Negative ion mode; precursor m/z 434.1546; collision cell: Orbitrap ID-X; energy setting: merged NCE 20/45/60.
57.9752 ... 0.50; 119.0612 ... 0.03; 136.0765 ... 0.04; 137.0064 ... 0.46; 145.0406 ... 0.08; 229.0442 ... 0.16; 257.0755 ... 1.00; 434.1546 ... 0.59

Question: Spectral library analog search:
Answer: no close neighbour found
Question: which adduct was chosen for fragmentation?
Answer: [M-H]-
Question: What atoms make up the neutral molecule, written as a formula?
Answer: C24H25N3O3S
Question: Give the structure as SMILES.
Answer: COc1ccccc1CCNC(=O)C1CCCc2sc(NC(=O)c3ccccc3)nc21
